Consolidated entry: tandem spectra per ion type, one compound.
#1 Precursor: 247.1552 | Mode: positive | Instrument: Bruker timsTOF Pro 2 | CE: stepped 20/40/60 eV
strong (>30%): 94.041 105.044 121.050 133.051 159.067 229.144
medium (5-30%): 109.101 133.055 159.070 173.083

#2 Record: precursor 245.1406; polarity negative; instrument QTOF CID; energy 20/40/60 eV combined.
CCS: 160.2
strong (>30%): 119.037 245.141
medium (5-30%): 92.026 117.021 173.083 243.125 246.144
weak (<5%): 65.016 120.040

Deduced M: 246.1479 from 247.1552 as [M+H]+; 246.1479 from 245.1406 as [M-H]-.
What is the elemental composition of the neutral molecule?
C13H18N4O
Main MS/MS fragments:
from the [M+H]+ precursor, 229.144 C13H17N4+; 159.067 C8H7N4+; 133.051 C6H5N4+; 121.050 C5H5N4+; 94.041 C4H4N3+
Structural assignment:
CC(C)C(O)C1(CNc2cnc(C#N)cn2)CC1
